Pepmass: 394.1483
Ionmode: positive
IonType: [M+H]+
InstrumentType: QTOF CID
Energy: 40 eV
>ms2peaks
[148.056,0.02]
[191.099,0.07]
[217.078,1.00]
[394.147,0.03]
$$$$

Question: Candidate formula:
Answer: C21H17F2N5O
Question: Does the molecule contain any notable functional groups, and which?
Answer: amide; benzene ring; pyrazole; aryl fluoride
Question: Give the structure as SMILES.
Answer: Cc1nn(-c2ccc(F)cc2)c(C)c1C(=O)Nc1cnn(-c2ccccc2F)c1
